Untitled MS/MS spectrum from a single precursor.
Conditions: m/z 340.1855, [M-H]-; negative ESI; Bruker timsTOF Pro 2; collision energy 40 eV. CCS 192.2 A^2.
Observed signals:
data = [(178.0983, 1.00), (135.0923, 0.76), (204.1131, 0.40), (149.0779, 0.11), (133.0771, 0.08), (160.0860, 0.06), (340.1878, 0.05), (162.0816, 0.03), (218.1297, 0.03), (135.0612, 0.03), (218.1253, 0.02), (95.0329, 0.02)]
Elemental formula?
C20H24FN3O
Connectivity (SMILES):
CC1CCc2n[nH]c(C(=O)N3CC(c4ccc(F)cc4)CC3C)c2C1
